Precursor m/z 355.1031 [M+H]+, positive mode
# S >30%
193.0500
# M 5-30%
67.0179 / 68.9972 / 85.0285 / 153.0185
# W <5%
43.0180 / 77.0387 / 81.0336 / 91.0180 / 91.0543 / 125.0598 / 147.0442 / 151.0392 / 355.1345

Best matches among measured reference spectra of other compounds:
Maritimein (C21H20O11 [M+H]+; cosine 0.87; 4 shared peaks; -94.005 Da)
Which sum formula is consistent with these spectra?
C16H18O9
Elemental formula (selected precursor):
C16H19O9+
Diagnostic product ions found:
153.0185 = flavonoid A-ring RDA ion (1,3A+); 77.0387 = phenyl
Classification:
Organic oxygen compounds > Organooxygen compounds > Carbohydrates and carbohydrate conjugates
Annotated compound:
Undulatoside A
In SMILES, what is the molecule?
Cc1cc(=O)c2c(O)cc(OC3OC(CO)C(O)C(O)C3O)cc2o1
Which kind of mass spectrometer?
Orbitrap ID-X, MSn scans merged into one pseudo-MS2
Which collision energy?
stepped or merged NCE 15/20/40/60
